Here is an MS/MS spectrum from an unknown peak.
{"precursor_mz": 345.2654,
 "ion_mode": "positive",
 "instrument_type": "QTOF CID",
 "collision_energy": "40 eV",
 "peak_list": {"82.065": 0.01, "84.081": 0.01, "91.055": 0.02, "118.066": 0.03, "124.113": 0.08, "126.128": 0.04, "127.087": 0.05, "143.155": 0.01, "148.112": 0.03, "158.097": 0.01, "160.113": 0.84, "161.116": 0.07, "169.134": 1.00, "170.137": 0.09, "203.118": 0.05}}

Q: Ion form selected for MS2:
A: [M+H]+
Q: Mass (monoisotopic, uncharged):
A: 344.2576
Q: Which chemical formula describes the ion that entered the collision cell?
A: C20H33N4O+
Q: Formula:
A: C20H32N4O
Q: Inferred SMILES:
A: CCCN1CCC(CNC(=O)NCc2ccccc2N2CCCC2)C1
